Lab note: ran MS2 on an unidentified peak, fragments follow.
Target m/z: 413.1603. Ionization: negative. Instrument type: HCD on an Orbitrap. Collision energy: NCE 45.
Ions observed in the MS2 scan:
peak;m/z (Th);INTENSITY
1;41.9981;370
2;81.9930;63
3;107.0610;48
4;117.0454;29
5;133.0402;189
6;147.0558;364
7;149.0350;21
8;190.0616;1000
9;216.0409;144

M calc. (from [M-H]-): 413.1603 + 1.0073 = 414.1676 Da
Candidates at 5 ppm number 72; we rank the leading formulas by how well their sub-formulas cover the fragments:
C17H27N4O6P +1.8 ppm, 100%
C16H26N6O5S -2.3 ppm, 100%
C24H22N4O3 -3.9 ppm, 100%
C17H19FN10O2 -0.2 ppm, 94%
C19H22F4N4O2 -0.8 ppm, 94%
Parsimony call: C24H22N4O3 (-3.9 ppm, RDBE 16) beats C17H27N4O6P, which covers the fragments equally but needs more heteroatom kinds.
Diagnostic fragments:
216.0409 C10H6N3O3-, loss of C14H15N
190.0616 C9H8N3O2-, loss of C15H13NO
147.0558 C8H7N2O-, loss of C16H14N2O2
133.0402 C7H5N2O-, loss of C17H16N2O2
107.0610 C6H7N2-, loss of C18H14N2O3
81.9930 C3NO2-, loss of C21H21N3O
41.9981 CNO-, loss of C23H21N3O2; cyanate
Substructure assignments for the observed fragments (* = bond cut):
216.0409 *C(=O)Nc1cccc(N2C(=O)CNC2=O)c1
190.0616 *Nc1cccc(N2C(=O)CNC2=O)c1
133.0402 *NC(=O)Nc1cccc(*)c1
81.9930 *C(=O)CNC(*)=O
The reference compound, Cc1ccc(-c2cccc(CNC(=O)Nc3cccc(N4C(=O)CNC4=O)c3)c2)cc1, has the formula C24H22N4O3.
